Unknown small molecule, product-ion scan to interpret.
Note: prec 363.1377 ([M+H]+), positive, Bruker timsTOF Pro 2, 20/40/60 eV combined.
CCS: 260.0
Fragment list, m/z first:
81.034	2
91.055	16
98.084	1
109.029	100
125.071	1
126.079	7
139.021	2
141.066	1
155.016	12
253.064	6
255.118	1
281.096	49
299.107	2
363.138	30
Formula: C18H22N2O4S
Smiles: Cc1ccc(S(=O)(=O)N2CCCN(C(=O)c3occc3C)CC2)cc1
Name: 1-(4-methylbenzenesulfonyl)-4-(3-methylfuran-2-carbonyl)-1,4-diazepane
